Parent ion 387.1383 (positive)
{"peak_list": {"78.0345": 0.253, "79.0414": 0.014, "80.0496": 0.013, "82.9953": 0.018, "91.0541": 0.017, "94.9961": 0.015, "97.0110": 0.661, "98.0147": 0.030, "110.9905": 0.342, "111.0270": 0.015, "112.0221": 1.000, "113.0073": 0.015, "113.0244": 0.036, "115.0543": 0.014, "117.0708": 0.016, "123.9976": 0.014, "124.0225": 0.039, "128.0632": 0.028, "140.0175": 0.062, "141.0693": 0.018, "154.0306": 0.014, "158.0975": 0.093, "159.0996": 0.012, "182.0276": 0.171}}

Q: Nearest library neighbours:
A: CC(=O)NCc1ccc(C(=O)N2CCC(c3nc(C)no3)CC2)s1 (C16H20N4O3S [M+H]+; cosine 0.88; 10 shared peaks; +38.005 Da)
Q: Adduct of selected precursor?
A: [M+H]+
Q: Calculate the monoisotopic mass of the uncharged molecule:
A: 386.1300
Q: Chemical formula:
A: C20H22N2O4S
Q: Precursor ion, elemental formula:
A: C20H23N2O4S+
Q: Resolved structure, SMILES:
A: CC(=O)NCc1ccc(C(=O)N2CCC(C(=O)O)(c3ccccc3)CC2)s1
Q: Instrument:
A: Bruker timsTOF Pro 2
Q: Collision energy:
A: 60 eV
Q: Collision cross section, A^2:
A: 195.5
